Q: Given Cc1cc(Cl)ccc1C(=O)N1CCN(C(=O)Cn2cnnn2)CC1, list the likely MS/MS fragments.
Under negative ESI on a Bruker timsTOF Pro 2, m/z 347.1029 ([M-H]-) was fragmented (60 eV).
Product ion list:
strong (>30%): 125.015
medium (5-30%): 194.037 [C10H9ClNO-] 97.042 130.028 [C8H4NO-] 144.044 [C9H6NO-] 182.034
weak (<5%): 124.062 [C4H6N5-] 81.048 [C4H5N2-] 166.010 126.025 [C7H7Cl-]
Collision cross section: 189.9
